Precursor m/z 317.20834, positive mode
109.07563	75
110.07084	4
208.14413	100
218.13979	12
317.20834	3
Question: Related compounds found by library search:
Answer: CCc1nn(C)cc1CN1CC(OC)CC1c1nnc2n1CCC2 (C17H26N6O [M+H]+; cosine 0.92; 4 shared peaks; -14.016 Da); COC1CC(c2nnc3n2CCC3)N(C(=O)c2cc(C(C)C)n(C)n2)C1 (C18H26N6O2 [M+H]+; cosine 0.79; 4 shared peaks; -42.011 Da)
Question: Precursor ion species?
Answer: [M+H]+
Question: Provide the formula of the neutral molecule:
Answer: C16H24N6O
Question: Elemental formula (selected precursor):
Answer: C16H25N6O+
Question: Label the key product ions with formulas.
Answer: 208.14413 C11H18N3O+; 110.07084 C5H8N3+; 109.07563 C6H9N2+
Question: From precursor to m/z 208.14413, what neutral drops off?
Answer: C5H7N3
Question: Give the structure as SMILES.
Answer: CCn1cc(CN2CC(OC)CC2c2nnc3n2CCC3)cn1
Question: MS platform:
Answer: Orbitrap ID-X
Question: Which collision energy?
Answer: NCE 20%
